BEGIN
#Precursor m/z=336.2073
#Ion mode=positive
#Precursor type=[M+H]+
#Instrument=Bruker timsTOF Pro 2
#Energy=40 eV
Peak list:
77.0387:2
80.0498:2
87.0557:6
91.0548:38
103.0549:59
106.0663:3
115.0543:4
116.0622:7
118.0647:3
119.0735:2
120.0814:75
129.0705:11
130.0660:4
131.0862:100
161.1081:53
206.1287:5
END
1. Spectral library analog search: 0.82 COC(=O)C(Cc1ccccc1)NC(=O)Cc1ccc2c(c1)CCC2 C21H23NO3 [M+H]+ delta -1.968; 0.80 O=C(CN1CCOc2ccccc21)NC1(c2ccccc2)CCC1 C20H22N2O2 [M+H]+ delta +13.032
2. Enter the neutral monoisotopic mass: 335.1998
3. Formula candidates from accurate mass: C21H25N3O (+0.8 ppm), C11H23F2N9O (+2.0 ppm), C18H26FN3O2 (-2.6 ppm), C15H30ClN3O3 (+7.3 ppm), C14H30N3O4P (+7.8 ppm); 20 CHNOPSFCl formulas within 10 ppm
4. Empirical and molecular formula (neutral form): C21H25N3O
5. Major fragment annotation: 131.0862 C10H11+; 120.0814 C8H10N+; 103.0549 C8H7+
6. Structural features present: amide, tertiary amine, benzene ring, pyridine, pyrrolidine
7. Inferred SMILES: O=C(CN1CCC(c2ccncc2)C1)NC1(c2ccccc2)CCC1
8. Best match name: N-(1-phenylcyclobutyl)-2-[3-(pyridin-4-yl)pyrrolidin-1-yl]acetamide
